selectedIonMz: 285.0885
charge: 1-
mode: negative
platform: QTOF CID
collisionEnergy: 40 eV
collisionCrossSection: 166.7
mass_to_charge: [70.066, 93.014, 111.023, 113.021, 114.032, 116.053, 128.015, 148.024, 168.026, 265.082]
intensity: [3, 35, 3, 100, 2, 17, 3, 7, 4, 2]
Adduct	[M-H]-
Formula	C13H16F2N2OS
Smiles	O=C(NCc1cc(F)ccc1F)NC1CCSCC1
